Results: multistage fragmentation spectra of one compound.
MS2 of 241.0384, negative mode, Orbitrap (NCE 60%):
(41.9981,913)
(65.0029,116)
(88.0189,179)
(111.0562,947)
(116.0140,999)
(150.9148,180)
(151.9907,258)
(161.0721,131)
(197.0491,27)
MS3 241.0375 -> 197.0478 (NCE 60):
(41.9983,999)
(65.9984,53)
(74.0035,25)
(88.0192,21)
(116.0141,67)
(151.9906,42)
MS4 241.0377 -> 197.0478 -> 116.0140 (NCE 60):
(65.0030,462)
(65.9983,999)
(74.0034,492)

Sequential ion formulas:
C10H10ClN2O3- -(CO2)-> C9H10ClN2O- -(C2H8ClN)-> C7H2NO-
adduct: [M-H]-
formula: C10H11ClN2O3
smiles: CN(C)C(=O)Nc1ccc(C(=O)O)c(Cl)c1
